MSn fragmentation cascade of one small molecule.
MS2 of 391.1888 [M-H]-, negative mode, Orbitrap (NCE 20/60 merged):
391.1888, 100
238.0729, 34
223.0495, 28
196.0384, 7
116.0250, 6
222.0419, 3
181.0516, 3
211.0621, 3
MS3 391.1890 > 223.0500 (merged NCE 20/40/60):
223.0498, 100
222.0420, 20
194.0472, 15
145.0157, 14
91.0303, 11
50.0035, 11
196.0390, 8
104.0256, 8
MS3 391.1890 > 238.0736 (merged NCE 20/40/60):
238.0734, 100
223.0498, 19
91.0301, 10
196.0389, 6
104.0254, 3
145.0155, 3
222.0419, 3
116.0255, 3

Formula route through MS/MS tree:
C21H23N6O2- -(C10H18NO)-> C11H5N5O-
C21H23N6O2- -(C9H15NO)-> C12H8N5O-
Formula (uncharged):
C21H24N6O2
Tentative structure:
COC1C2CC3CN(C(=O)Nc4c(-c5cnn(C)c5)nc5ccccn45)C1C3C2
